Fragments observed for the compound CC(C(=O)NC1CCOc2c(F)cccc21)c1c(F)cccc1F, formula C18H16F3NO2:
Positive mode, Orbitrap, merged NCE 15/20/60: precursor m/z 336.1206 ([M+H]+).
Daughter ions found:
large [above 30% of base peak]:
103.054 [C8H7+]; 123.060 [C8H8F+]; 151.055 [C9H8FO+]; 186.073 [C9H10F2NO+]
medium [5-30%]:
44.013 [CH2NO+]; 141.051 [C8H7F2+]
small [below 5%]:
95.049 [C6H7O+]; 121.045 [C8H6F+]
